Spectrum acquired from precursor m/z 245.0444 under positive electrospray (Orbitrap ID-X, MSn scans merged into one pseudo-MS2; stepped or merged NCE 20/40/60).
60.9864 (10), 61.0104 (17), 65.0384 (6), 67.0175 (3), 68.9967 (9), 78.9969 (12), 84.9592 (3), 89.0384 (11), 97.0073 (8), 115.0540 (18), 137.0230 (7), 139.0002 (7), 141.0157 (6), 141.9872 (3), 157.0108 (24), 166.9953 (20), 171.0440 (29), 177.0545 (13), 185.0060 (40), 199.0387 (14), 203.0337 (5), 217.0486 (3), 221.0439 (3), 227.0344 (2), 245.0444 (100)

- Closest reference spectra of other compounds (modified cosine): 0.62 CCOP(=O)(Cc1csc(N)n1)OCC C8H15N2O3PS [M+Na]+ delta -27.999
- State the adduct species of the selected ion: [M+H]+
- Uncharged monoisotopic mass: 244.0372
- Formula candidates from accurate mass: C13H8O5 (-0.2 ppm), C8H11F3O3S (-4.0 ppm), C7H14Cl2N2O3 (-4.2 ppm), C10H9FO6 (-4.9 ppm); 12 CHNOPSFCl formulas within 5 ppm
- From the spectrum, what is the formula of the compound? C13H8O5
- Identify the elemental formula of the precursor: C13H9O5+
- Fragmentation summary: 199.0387 C12H7O3+
- Which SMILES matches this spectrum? O=c1c2cc(O)ccc2oc2cc(O)cc(O)c12
- Chemical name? Gentisein
